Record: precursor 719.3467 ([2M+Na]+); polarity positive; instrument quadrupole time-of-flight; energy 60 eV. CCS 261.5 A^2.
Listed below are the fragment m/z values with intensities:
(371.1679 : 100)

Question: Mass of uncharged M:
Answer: 348.1773
Question: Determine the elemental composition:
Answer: C15H23F3N4O2
Question: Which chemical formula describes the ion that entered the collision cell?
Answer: C30H46F6N8NaO4+
